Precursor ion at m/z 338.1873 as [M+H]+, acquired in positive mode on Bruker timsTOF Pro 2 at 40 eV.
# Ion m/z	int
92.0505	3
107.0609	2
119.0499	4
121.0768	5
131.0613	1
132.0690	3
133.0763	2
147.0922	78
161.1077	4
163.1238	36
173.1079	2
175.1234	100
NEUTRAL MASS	337.1790
FORMULA	C20H23N3O2
SMILES	O=C(NCc1cccnc1N1CCCCC1)C1Cc2ccccc2O1
